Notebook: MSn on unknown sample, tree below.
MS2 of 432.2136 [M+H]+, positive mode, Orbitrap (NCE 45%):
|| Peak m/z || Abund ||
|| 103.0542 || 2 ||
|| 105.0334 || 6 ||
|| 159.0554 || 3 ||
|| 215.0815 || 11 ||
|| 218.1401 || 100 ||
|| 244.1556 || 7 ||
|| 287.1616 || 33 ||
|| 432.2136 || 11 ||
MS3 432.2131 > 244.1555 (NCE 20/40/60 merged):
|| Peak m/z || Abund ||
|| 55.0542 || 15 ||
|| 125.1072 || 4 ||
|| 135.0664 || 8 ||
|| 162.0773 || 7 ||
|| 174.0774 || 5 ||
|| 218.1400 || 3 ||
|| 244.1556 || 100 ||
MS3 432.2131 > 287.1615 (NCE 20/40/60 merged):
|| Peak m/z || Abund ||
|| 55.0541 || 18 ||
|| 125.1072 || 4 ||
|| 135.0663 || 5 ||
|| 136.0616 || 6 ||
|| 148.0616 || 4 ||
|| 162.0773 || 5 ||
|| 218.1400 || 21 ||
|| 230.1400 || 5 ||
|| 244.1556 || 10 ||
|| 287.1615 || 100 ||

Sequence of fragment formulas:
C23H26N7O2+ -(C10H8N2O2)-> C13H18N5+
C23H26N7O2+ -(C9H7NO)-> C14H19N6O+
Which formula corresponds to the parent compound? C23H25N7O2. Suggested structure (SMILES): o1nc(C(=O)NCCn2ncc3c(N4CCCCCC4)ncnc32)cc1-c1ccccc1.
